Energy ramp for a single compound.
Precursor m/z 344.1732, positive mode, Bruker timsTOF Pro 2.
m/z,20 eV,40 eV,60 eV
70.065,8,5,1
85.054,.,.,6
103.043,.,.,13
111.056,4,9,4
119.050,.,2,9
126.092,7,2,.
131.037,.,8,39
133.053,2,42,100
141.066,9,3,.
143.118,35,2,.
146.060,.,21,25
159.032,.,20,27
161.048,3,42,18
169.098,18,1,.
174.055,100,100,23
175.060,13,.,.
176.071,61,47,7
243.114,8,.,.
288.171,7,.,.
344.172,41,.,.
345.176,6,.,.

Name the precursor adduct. [M+H]+
Note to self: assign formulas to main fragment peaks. 169.098 C8H13N2O2+, 159.032 C7H3N4O+, 143.118 C7H15N2O+, 133.053 C6H5N4+, 131.037 C6H3N4+, 103.043 C7H5N+
Top-ranked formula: C17H21N5O3
Give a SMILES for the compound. c1cc(-n2cc(C(=O)N3CCC4(CNCCO4)C3)nn2)ccc1OC
Library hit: 2-[1-(4-methoxyphenyl)-1H-1,2,3-triazole-4-carbonyl]-6-oxa-2,9-diazaspiro[4.5]decane
